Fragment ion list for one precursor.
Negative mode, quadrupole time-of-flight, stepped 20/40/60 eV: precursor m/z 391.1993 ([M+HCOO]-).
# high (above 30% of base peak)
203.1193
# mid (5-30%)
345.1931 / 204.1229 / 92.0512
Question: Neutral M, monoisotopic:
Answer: 346.2005
Question: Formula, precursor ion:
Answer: C19H27N4O5-
Question: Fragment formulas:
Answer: 345.1931 C18H25N4O3-, 203.1193 C12H15N2O-, 92.0512 C6H6N-
Question: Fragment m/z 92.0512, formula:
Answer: C6H6N-
Question: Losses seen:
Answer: CH2O2 (formic acid from the adduct) to 345.1931
Question: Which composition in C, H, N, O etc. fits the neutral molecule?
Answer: C18H26N4O3
Question: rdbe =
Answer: 8
Question: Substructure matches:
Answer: amide; urea; benzene ring; piperidine
Question: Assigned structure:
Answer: CC(NC(=O)N1CCC(C(=O)Nc2ccccc2)CC1)C(=O)N(C)C
